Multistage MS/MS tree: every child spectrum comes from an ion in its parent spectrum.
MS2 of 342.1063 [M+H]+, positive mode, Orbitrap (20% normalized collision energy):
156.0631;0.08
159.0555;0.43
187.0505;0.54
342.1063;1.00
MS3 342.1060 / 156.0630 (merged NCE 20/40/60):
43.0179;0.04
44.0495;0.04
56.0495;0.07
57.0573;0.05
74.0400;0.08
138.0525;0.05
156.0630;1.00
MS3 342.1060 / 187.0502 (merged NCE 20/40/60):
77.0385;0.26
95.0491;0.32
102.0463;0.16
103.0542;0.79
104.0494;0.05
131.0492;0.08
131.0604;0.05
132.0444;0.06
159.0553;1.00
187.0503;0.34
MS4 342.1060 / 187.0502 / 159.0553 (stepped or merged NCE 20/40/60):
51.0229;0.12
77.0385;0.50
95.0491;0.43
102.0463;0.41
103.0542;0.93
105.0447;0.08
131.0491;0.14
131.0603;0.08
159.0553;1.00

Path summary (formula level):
C15H15F3N3O3+, minus C10H6N2O2 gives C5H9F3NO+
C15H15F3N3O3+, minus C5H8F3NO gives C10H7N2O2+, minus CO gives C9H7N2O+
Formula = C15H14F3N3O3
Smiles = [nH]1nc(CC(=O)N2CCOC(C(F)(F)F)C2)c2ccccc2c1=O
